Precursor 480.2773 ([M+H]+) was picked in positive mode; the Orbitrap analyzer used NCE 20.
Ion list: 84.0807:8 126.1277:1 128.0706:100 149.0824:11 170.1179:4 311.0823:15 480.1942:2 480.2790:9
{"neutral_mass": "479.2697", "candidate_formulas": "C21H42ClN5O3S (+0.7 ppm), C27H34FN5O2 (+0.8 ppm), C19H38FN7O4S (+2.1 ppm), C30H41NS2 (+4.1 ppm); 55 CHNOPSFCl formulas within 5 ppm", "formula": "C27H34FN5O2", "fragments": "149.0824 C7H9N4+; 84.0807 C5H10N+", "class": "Steroids and steroid derivatives / Androstane steroids", "groups": "amide; lactam; pyridine; imidazole", "smiles": "CN1C(=O)C(F)=CC2(C)C3CCC4(C)C(C(=O)NCc5nc6ncccc6[nH]5)CCC4C3CCC12"}
